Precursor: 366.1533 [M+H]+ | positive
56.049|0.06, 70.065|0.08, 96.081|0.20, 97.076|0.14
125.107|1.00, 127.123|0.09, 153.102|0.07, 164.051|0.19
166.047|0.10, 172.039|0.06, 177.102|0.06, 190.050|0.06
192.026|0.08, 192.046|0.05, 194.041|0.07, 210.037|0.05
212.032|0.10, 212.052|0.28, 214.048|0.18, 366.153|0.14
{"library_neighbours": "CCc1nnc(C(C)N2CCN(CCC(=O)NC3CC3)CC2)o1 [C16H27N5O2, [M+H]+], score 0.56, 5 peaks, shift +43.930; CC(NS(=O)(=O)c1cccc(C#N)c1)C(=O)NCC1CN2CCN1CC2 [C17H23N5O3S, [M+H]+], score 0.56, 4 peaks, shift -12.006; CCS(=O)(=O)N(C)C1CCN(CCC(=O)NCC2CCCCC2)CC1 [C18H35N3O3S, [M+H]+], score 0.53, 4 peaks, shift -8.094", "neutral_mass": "365.1463", "formula": "C17H18F3N5O", "precursor_ion": "C17H19F3N5O+", "fragments": "153.102 C8H13N2O+, 127.123 C7H15N2+, 125.107 C7H13N2+, 97.076 C5H9N2+, 96.081 C6H10N+, 70.065 C4H8N+, 56.049 C3H6N+", "smiles": "O=C(c1cn(-c2ccccc2C(F)(F)F)nn1)N1CCN2CCCC2C1", "instrument": "Orbitrap ID-X", "collision_energy": "stepped or merged NCE 20/30/60"}
